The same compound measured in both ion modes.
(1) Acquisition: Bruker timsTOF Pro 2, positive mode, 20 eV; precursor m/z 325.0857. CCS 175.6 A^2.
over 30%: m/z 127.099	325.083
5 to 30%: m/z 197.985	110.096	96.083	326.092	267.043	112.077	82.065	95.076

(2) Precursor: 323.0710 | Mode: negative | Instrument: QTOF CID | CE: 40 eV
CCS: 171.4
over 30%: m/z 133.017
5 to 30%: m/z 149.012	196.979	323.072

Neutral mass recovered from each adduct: 324.0784 from 325.0857 as [M+H]+; 324.0783 from 323.0710 as [M-H]-.
{"formula": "C14H16N2O5S", "fragments": "from the [M+H]+ precursor, 267.043 C11H11N2O4S+, 197.985 C7H4NO4S+, 127.099 C7H13NO+, 112.077 C6H10NO+, 110.096 C7H12N+", "smiles": "O=c1[nH]c2ccc(S(=O)(=O)N3CCOCC3C3CC3)cc2o1"}
